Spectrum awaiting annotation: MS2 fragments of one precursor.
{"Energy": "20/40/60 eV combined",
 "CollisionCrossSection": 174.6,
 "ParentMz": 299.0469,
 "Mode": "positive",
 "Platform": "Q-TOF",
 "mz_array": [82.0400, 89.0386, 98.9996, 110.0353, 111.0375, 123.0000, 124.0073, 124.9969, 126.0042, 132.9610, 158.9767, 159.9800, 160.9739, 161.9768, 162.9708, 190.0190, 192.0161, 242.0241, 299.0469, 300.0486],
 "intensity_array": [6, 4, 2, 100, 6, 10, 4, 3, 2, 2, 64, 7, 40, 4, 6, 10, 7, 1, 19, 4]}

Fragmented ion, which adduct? [M+H]+
Neutral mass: 298.0388
Assign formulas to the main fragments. 190.0190 C8H10Cl2N+, 158.9767 C7H5Cl2+, 123.0000 C7H4Cl+, 110.0353 C4H4N3O+, 82.0400 C3H4N3+
What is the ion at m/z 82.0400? C3H4N3+
From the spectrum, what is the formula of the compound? C12H12Cl2N4O
What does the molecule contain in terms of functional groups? urea; benzene ring; pyrazole; aryl chloride
Resolved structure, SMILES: c1n[nH]cc1NC(=O)N(C)Cc1ccc(Cl)c(Cl)c1
Which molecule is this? 1-[(3,4-dichlorophenyl)methyl]-1-methyl-3-(1H-pyrazol-4-yl)urea
